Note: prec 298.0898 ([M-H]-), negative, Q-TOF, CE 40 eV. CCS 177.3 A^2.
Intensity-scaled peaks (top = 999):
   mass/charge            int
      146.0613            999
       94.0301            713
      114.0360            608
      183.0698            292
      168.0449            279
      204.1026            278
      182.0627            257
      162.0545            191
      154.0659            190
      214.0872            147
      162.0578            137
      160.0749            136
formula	C14H15F2NO4
smiles	COCc1cc(NC(=O)C2(C)CC2(F)F)cc(C(=O)O)c1
name	3-(2,2-difluoro-1-methylcyclopropaneamido)-5-(methoxymethyl)benzoic acid
